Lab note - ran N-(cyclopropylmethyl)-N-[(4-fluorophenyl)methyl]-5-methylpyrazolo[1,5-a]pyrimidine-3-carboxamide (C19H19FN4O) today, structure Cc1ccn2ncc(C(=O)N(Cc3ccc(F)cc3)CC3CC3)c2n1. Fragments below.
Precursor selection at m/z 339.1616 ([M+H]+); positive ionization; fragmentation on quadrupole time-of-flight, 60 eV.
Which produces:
Mass  abundance  assignment
78.0342  9  C5H4N+
83.0295  7
93.0454  4
105.0454  28
109.0456  34  C7H6F+
132.0565  29
146.0724  2
160.0513  100  C8H6N3O+
CCS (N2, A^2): 180.2
